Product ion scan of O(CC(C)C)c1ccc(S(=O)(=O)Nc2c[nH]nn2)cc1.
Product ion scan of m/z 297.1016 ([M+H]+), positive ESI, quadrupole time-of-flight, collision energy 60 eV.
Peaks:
mz	relative abundance	Ion
65.040	0.02	C5H5+
77.040	0.10	C6H5+
81.035	0.09
84.044	0.14
84.975	0.04
85.012	0.37
93.035	0.32	C6H5O+
94.042	0.75
94.996	0.03	C5H3S+
97.030	0.05
109.029	0.18
113.007	0.40	C5H5OS+
123.998	0.13
141.001	1.00	C6H5O2S+
CCS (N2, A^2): 177.5
